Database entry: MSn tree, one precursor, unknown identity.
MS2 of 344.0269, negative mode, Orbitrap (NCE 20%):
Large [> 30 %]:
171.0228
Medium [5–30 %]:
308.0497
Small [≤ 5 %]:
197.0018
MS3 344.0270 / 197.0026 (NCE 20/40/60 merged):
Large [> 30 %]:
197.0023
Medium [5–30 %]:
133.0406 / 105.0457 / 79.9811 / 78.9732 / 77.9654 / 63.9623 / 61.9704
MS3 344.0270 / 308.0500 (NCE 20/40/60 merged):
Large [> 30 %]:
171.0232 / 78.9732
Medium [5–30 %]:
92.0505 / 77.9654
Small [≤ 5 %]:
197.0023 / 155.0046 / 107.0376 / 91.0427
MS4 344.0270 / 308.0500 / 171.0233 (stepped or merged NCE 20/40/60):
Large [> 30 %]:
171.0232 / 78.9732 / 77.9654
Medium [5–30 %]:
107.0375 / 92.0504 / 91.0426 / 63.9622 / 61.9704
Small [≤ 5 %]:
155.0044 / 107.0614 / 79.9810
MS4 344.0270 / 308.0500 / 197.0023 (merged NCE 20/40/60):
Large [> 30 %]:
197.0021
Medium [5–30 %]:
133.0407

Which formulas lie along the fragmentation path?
C13H12ClFN3O3S-, minus C6H7ClFN gives C7H5N2O3S-
C13H12ClFN3O3S-, minus ClH gives C13H11FN3O3S-, minus C7H4FNO gives C6H7N2O2S-
C13H12ClFN3O3S-, minus ClH gives C13H11FN3O3S-, minus C6H6FN gives C7H5N2O3S-
{"adduct": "[M+Cl]-", "formula": "C13H12FN3O3S", "class": "Benzene and substituted derivatives / Benzenesulfonamides", "smiles": "NS(=O)(=O)c1ccc(NC(=O)Nc2ccc(F)cc2)cc1"}
